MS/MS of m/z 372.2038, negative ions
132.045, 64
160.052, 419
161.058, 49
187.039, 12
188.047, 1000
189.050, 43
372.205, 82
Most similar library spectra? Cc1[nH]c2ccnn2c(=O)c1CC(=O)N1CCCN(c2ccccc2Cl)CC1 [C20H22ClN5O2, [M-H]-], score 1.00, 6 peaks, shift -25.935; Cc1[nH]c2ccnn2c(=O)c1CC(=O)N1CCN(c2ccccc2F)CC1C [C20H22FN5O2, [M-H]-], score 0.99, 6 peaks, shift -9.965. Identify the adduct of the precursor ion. [M-H]-. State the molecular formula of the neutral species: C19H27N5O3. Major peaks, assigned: 188.047 C9H6N3O2-; 160.052 C8H6N3O-. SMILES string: Cc1[nH]c2ccnn2c(=O)c1CC(=O)N1CCN(C2CCOCC2)CC1C. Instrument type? Bruker timsTOF Pro 2. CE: 40 eV. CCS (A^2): 190.4.
